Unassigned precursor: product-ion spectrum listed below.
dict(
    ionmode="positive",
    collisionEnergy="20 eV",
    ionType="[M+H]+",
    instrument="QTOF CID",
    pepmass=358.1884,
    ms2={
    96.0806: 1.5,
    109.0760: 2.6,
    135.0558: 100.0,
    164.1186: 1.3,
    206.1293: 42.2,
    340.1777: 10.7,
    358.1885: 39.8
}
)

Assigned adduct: [M+H]+. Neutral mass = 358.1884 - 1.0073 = 357.1811 Da.
45 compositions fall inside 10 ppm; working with C18H23N5O3 (+2.9 ppm; RDBE 10).
Main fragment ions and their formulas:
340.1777 C18H22N5O2+, loss of water (H2O)
206.1293 C11H16N3O+, loss of C7H8N2O2
135.0558 C7H7N2O+, loss of C11H17N3O2
Final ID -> OC1(Cc2nc(C3CC3)no2)CCCN(C(=O)c2cnn3c2CCC3)C1 | C18H23N5O3
